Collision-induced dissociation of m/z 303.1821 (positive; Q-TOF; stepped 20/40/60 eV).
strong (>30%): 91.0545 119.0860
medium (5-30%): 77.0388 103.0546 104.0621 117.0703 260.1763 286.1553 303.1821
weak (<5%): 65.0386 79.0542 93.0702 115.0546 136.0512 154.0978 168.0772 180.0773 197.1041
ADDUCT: [M+H]+
FORMULA: C16H22N4O2
DIAGNOSTIC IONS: 91.0545 = benzyl/tropylium, 77.0388 = phenyl
RDBE: 8
NAME: 1-[(2-ethylphenyl)methyl]-3-[1-(2-methoxyethyl)-1H-pyrazol-3-yl]urea
SMILES: CCc1ccccc1CNC(=O)Nc1ccn(CCOC)n1
